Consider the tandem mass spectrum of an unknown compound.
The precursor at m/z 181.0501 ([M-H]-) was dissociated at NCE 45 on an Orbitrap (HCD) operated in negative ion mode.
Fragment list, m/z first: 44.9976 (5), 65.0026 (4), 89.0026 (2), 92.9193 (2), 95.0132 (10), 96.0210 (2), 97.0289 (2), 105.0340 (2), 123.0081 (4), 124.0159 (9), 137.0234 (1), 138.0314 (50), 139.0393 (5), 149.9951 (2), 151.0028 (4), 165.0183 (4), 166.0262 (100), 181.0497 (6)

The [M-H]- assignment implies a neutral mass of 181.0501 + 1.0073 = 182.0574 Da.
We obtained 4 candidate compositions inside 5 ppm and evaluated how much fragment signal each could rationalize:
C7H12F2OS -1.7 ppm, 86%
C4H11ClN4O2 +1.8 ppm, 3%
C9H10O4 -2.9 ppm, 99%
C10H11FS +4.5 ppm, 0%
Discriminating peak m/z 95.0132: C9H10O4 explains as C5H3O2-; C7H12F2OS has no candidate.
In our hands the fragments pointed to C9H10O4: -2.9 ppm, RDBE 5.
Fragment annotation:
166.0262 C8H6O4-, loss of a methyl radical (CH3)
165.0183 C8H5O4-, loss of CH4
139.0393 C7H7O3-, loss of C2H2O
138.0314 C7H6O3-, loss of C2H3O
124.0159 C6H4O3-, loss of C3H5O
123.0081 C6H3O3-, loss of C3H6O
95.0132 C5H3O2-, loss of C4H6O2
Predicted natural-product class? Polyketides; Phloroglucinols; Acyl phloroglucinols
List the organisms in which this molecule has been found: Tanacetum densum, Artemisia oliveriana, among others
It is 1-(2,4-Dihydroxy-6-methoxyphenyl)ethan-1-one, C9H10O4; SMILES string Oc1cc(O)cc(OC)c1C(C)=O.
